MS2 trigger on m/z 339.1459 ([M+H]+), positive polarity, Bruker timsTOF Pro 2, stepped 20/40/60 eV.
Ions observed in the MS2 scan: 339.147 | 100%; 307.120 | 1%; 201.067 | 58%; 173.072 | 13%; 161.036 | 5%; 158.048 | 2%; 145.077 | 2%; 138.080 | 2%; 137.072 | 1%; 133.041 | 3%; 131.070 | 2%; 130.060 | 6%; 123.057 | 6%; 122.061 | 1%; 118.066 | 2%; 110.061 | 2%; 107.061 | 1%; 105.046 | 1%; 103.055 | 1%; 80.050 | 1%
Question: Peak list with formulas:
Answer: 201.067 C11H9N2O2+; 173.072 C10H9N2O+; 161.036 C8H5N2O2+; 123.057 C6H7N2O+
Question: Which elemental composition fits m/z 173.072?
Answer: C10H9N2O+
Question: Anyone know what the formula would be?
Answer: C18H18N4O3
Question: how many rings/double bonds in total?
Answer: 12
Question: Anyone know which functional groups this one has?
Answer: amide; methoxy; benzene ring; pyridine; imidazole
Question: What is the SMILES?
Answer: COc1cnccc1CNC(=O)c1ccc2c(c1)[nH]c(=O)n2C1CC1
